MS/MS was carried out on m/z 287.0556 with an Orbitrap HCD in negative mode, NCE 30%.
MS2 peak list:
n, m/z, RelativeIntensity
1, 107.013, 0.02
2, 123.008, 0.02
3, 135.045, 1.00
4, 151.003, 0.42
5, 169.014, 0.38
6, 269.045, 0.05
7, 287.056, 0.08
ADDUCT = [M-H]-
FORMULA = C15H12O6
NAME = Isookanin
SMILES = O=C1CC(c2ccc(O)c(O)c2)Oc2c1ccc(O)c2O
MAIN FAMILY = Fabaceae
